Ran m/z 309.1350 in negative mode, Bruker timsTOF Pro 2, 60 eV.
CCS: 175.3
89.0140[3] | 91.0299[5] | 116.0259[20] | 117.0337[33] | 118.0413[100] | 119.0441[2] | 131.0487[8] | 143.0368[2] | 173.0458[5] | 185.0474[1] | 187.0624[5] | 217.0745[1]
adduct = [M-H]-
formula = C17H18N4O2
fragments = 187.0624 C9H7N4O-, 173.0458 C8H5N4O-, 131.0487 C9H7O-, 118.0413 C6H4N3-, 116.0259 C6H2N3-
groups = amide; alcohol; benzene ring; pyridine; imidazole
smiles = c1ccccc1CCN(CCO)C(=O)c1ccc2nc[nH]c2n1
name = N-(2-hydroxyethyl)-N-(2-phenylethyl)-3H-imidazo[4,5-b]pyridine-5-carboxamide
